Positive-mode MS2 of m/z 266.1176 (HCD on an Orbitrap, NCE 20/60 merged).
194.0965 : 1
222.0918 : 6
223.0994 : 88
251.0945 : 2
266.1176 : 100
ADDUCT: [M+H]+
CANDIDATE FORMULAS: C17H15NO2 (+0.2 ppm), C9H16F5NO2 (+0.8 ppm), C14H16FNO3 (-4.1 ppm); 11 CHNOPSFCl formulas within 5 ppm
FORMULA: C17H15NO2
PRECURSOR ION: C17H16NO2+
SMILES: Oc1ccc(-c2ccnc3cc(OC)ccc23)cc1C
